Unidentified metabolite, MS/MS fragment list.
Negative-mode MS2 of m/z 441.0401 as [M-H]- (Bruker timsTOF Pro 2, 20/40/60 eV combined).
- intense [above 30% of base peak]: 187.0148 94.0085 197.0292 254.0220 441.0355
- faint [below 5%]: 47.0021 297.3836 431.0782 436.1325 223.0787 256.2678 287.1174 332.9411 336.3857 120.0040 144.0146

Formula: C18H14ClF3N4O2S
Smiles: Cn1nc(C(F)F)c2cc(C(=O)NC3CCN(c4ccc(F)c(Cl)c4)C3=O)sc21
